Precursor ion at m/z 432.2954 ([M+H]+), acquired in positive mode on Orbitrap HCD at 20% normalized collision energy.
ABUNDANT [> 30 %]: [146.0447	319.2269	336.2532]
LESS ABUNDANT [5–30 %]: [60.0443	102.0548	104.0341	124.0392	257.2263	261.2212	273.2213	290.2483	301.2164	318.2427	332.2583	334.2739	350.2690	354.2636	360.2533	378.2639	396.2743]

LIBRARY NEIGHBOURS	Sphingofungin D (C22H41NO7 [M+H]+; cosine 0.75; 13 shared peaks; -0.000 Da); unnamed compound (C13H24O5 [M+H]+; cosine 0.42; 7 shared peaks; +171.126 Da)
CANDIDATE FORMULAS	C22H41NO7 (-0.4 ppm), C18H38ClN9O (-1.5 ppm), C21H36F3N5O (+2.2 ppm); 17 CHNOPSFCl formulas within 5 ppm
FORMULA	C22H41NO7
FRAGMENTS	396.2743 C22H38NO5+, 336.2532 C20H34NO3+, 319.2269 C20H31O3+, 301.2164 C20H29O2+, 146.0447 C5H8NO4+
NEUTRAL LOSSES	H4O2 (two waters) to 396.2743
CLASS	Lipids and lipid-like molecules > Fatty Acyls > Fatty acids and conjugates
GROUPS	carboxylic acid; ester; alcohol; primary amine
SMILES	CCCCCCC(O)CCCCCCC=CC(O)C(OC(C)=O)C(O)C(N)C(=O)O
NAME	Fumifungin
REPORTED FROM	Aspergillus fumigatus
